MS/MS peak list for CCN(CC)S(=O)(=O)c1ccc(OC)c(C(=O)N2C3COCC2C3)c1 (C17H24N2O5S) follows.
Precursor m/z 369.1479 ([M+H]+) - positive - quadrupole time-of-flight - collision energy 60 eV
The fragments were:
76.0317 (Intensität 9)[C6H4+] 77.0396 (Intensität 66)[C6H5+] 79.0551 (Intensität 12)[C6H7+]
92.0264 (Intensität 23)[C6H4O+] 95.0498 (Intensität 30)[C6H7O+] 104.0270 (Intensität 5)[C7H4O+]
104.0504 (Intensität 5)[C7H6N+] 105.0339 (Intensität 14)[C7H5O+] 120.0214 (Intensität 57)
122.0373 (Intensität 10) 123.0449 (Intensität 63) 133.0527 (Intensität 13)[C8H7NO+]
134.0370 (Intensität 100)[C8H6O2+] 135.0447 (Intensität 63)[C8H7O2+] 150.0314 (Intensität 10)
151.0396 (Intensität 52)
Ion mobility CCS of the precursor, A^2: 185.2
